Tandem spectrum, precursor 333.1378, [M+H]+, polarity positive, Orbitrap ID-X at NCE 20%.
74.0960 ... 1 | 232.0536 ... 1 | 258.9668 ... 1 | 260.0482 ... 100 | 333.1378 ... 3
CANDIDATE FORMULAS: C16H20N4O2S (-0.5 ppm), C13H24ClF3N2S (+1.3 ppm), C8H22ClFN8OS (-1.4 ppm); 32 CHNOPSFCl formulas within 5 ppm
FORMULA: C16H20N4O2S
SMILES: CC(C)(C)NC(=O)CSc1nc(=O)c(-c2ccccc2)c(N)[nH]1
